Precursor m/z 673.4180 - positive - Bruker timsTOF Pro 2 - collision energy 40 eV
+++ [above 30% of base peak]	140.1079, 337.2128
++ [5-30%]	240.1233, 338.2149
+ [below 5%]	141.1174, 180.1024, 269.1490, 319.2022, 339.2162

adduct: [2M+H]+
formula: C18H28N2O4
smiles: O=C(O)CCC1CCCCN1C(=O)C1CC(=O)N(C2CCCC2)C1
